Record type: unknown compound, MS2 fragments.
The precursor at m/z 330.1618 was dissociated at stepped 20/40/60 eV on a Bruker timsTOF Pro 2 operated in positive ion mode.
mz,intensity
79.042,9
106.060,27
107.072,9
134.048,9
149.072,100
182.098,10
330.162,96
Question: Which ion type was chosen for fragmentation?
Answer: [M+H]+
Question: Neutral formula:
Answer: C18H20FN3O2
Question: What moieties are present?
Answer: urea; benzene ring; pyridine; morpholine; aryl fluoride
Question: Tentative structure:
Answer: CC(NC(=O)N1CCOC(c2cccc(F)c2)C1)c1cccnc1
